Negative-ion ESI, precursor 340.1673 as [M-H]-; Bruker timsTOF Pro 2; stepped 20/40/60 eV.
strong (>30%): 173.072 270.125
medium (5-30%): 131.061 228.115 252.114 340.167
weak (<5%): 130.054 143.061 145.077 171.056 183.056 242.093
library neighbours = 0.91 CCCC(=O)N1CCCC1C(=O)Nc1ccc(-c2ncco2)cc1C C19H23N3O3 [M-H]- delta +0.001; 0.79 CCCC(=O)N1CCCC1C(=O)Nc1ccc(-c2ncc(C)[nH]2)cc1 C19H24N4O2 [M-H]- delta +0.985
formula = C19H23N3O3
smiles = CCCC(=O)N1CCCC1C(=O)Nc1cccc(-c2ncco2)c1C
name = 1-butanoyl-N-[2-methyl-3-(1,3-oxazol-2-yl)phenyl]pyrrolidine-2-carboxamide
